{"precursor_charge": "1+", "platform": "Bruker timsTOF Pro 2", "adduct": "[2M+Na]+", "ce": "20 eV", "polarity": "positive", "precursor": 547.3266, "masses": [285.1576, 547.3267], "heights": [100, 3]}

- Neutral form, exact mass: 262.1681
- Formula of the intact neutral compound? C15H22N2O2
